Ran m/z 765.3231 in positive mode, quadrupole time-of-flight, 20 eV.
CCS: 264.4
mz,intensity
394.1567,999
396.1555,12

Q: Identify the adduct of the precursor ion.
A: [2M+Na]+
Q: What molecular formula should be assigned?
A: C20H25N3O2S
Q: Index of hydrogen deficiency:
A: 10
